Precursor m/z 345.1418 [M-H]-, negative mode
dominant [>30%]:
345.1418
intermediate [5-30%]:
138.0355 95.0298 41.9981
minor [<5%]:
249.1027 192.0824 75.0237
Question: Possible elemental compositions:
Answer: C19H20F2N2O2 (-0.6 ppm), C12H20F2N8S (-2.6 ppm), C12H26O11 (+4.5 ppm); 33 CHNOPSFCl formulas within 5 ppm
Question: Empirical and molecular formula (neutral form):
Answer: C19H20F2N2O2
Question: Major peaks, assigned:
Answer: 95.0298 C6H4F-, 41.9981 CNO-
Question: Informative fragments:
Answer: 41.9981 = cyanate
Question: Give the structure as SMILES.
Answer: CC(C)(CNC(=O)c1cccc(F)c1)CNC(=O)c1cccc(F)c1
Question: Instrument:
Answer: Orbitrap ID-X
Question: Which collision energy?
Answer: NCE 20/45/60 merged
